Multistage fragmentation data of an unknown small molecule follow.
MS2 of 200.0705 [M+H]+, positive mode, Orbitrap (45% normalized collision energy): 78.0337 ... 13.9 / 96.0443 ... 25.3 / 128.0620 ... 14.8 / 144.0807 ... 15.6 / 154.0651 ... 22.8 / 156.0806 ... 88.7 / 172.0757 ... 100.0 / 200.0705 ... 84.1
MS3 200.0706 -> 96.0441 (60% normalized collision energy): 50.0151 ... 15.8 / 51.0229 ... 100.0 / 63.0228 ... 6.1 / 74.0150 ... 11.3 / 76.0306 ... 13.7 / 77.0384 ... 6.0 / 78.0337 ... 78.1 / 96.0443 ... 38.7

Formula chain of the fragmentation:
C12H10NO2+ -(C7H4O)-> C5H6NO+
Empirical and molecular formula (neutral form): C12H9NO2
Identify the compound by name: 3-Phenylisonicotinic acid
Output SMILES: c1ccccc1-c1cnccc1C(=O)O
